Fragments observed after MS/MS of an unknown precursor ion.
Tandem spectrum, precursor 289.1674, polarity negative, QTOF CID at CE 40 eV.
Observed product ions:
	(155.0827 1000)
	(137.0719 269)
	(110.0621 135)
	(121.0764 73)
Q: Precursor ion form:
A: [M-H]-
Q: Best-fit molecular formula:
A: C15H22N4O2
Q: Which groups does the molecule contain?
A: amide, lactam, pyrazole
Q: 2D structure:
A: CC1CC(=O)NC(C(=O)NCc2[nH]nc3c2CCCC3)C1
